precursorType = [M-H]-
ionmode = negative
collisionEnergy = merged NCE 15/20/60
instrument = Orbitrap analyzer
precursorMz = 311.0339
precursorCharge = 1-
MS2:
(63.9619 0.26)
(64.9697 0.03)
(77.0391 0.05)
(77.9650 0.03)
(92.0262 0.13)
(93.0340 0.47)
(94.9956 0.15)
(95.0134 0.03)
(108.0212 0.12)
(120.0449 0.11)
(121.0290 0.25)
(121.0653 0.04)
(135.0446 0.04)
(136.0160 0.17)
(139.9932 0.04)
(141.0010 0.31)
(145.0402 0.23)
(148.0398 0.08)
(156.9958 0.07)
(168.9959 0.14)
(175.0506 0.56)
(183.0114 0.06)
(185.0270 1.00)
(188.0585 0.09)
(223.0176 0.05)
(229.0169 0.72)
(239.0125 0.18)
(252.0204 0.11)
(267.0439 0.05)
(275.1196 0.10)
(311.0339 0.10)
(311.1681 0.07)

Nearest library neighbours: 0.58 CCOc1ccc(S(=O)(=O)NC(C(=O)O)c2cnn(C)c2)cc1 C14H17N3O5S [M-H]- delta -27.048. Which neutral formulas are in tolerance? C12H12N2O6S (-1.4 ppm), C13H5FN6O3 (+1.5 ppm), C10H12ClF3N4S (-3.7 ppm), C9H9F4N4O2P (+4.0 ppm); 47 CHNOPSFCl formulas within 5 ppm. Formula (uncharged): C12H12N2O6S. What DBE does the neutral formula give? 8. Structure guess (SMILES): CCOc1ccc(S(=O)(=O)Nc2cnoc2)cc1C(=O)O. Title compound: 2-ethoxy-5-[(1,2-oxazol-4-yl)sulfamoyl]benzoic acid.
